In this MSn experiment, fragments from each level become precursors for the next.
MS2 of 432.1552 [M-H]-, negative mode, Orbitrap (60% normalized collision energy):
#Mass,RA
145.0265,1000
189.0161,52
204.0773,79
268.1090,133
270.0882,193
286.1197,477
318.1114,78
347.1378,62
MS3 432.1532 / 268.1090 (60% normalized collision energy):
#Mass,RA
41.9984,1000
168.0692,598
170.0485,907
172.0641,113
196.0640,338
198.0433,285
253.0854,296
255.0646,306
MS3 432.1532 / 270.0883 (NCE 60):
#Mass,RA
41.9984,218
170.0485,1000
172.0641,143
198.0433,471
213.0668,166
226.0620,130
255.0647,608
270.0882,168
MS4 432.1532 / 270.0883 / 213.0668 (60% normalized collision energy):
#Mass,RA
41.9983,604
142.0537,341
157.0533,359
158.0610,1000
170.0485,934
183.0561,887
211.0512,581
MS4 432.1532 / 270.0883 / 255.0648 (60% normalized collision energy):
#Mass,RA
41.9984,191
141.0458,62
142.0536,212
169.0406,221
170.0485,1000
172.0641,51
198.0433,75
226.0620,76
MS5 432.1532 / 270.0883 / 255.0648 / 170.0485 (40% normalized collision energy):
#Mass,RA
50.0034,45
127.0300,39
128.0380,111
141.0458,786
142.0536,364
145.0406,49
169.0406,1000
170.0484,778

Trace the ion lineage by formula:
C22H21F3N3O3-, minus C7H7F3O gives C15H14N3O2-
C22H21F3N3O3-, minus C8H9F3 gives C14H12N3O3-, minus C2H3NO gives C12H9N2O2-
C22H21F3N3O3-, minus C8H9F3 gives C14H12N3O3-, minus CH3 gives C13H9N3O3-
Q: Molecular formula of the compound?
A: C22H22F3N3O3
Q: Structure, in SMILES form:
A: Cn1c2c(c(=O)n(C)c1=O)C(c1ccc(C(F)(F)F)cc1)C1=C(CC(C)(C)CC1=O)N2
